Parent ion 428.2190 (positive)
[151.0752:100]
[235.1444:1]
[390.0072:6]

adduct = [M+H]+
candidate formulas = C20H30FN3O6 (-0.3 ppm), C14H31F2N9S2 (+1.2 ppm), C13H30FN9O4S (-1.9 ppm), C23H29N3O5 (+2.3 ppm), C26H34ClNS (+3.9 ppm); 47 CHNOPSFCl formulas within 5 ppm
formula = C23H29N3O5
smiles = C1(CNC(=O)NCc2ccc(OC)c(OC)c2)CC(=O)N(c2ccc(OCC)cc2)C1
instrument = Orbitrap ID-X
collision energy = NCE 20%
